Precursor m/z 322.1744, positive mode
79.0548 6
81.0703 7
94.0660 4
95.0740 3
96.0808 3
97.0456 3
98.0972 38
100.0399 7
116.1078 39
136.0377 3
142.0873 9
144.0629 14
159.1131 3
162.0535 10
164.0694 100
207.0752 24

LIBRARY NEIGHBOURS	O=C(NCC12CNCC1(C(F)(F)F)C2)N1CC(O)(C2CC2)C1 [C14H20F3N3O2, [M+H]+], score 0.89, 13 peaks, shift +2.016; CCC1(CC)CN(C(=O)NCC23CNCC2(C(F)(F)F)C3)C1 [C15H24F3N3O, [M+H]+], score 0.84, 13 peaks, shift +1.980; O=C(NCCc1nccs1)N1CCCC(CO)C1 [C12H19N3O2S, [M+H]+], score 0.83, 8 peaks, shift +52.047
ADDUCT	[M+H]+
FORMULA	C14H22F3N3O2
PRECURSOR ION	C14H23F3N3O2+
SMILES	CC(C)C1(O)CN(C(=O)NCC23CNCC2(C(F)(F)F)C3)C1
INSTRUMENT	Bruker timsTOF Pro 2
COLLISION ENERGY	40 eV
CCS	171.5
